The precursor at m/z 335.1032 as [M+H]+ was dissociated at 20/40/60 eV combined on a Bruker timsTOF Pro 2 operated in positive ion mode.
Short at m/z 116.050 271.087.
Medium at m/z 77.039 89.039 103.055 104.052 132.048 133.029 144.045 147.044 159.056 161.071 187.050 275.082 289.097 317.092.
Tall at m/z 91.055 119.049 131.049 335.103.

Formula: C19H14N2O4
Annotated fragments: 187.050 C10H7N2O2+; 131.049 C9H7O+; 119.049 C8H7O+; 103.055 C8H7+; 91.055 C7H7+
Which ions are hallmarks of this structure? 91.055 = benzyl/tropylium, 77.039 = phenyl
Please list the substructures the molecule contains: lactone, amide, benzene ring
In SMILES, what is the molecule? O=C1OC(C(=O)Nc2cccc(-c3ncco3)c2)Cc2ccccc21
